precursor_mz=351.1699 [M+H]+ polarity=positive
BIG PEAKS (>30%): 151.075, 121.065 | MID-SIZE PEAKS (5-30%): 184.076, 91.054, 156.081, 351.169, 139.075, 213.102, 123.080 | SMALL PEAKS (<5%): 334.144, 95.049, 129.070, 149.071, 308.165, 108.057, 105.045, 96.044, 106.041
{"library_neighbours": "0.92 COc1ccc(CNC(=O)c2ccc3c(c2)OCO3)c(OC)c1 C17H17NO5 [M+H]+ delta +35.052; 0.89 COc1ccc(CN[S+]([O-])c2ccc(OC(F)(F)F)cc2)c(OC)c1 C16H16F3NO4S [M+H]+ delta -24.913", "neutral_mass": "350.1630", "formula": "C21H22N2O3", "fragments": "184.076 C12H10NO+, 156.081 C11H10N+, 151.075 C9H11O2+, 121.065 C8H9O+, 91.054 C7H7+", "diagnostic_ions": "91.054 = benzyl/tropylium", "groups": "amide, methoxy, benzene ring", "smiles": "COc1ccc(OC)c(CNC(=O)c2cc(-c3ccccc3)cn2C)c1", "name": "N-[(2,5-DIMETHOXYPHENYL)METHYL]-1-METHYL-4-PHENYL-1H-PYRROLE-2-CARBOXAMIDE", "instrument": "Orbitrap ID-X", "collision_energy": "NCE 15/20/60 merged"}
